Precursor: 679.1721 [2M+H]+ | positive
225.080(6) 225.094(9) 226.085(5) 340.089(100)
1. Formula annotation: C15H18ClN3O2S
2. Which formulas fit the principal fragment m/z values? 225.080 C11H14ClN2O+
3. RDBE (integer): 8
4. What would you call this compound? N-[1-(2-chlorophenyl)-2-oxopyrrolidin-3-yl]-N-methyl-1,3-thiazolidine-4-carboxamide
5. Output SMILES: CN(C(=O)C1CSCN1)C1CCN(c2ccccc2Cl)C1=O
6. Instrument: Bruker timsTOF Pro 2
7. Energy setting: 20 eV
8. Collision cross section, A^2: 242.0
